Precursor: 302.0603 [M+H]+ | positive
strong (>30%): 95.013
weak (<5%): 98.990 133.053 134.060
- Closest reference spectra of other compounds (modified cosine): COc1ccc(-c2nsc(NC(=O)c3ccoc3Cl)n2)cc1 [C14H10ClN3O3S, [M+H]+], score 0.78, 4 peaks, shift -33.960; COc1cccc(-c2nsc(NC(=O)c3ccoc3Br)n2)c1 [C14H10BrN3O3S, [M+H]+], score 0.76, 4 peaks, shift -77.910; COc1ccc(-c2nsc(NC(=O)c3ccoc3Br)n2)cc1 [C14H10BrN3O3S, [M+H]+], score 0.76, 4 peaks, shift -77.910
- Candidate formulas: C12H16NO4PS (-2.5 ppm), C14H11N3O3S (+3.0 ppm), C10H15F3NO2PS (+5.7 ppm), C8H14Cl2FN5O2 (+7.2 ppm); 54 CHNOPSFCl formulas within 10 ppm
- Which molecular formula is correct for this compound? C14H11N3O3S
- Annotate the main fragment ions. 95.013 C5H3O2+
- Proposed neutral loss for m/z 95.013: C9H9N3OS
- Which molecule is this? N-[3-(3-methoxyphenyl)-1,2,4-thiadiazol-5-yl]furan-3-carboxamide
- What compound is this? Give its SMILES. COc1cccc(-c2nsc(NC(=O)c3ccoc3)n2)c1
- Which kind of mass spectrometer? Bruker timsTOF Pro 2
- Which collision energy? 60 eV
- CCS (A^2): 167.2
